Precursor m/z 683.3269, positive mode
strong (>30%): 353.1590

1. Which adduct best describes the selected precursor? [2M+Na]+
2. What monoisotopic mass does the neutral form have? 330.1692
3. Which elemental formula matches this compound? C17H22N4O3
4. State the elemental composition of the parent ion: C34H44N8NaO6+
5. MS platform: Bruker timsTOF Pro 2
6. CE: 40 eV
7. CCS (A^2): 269.5
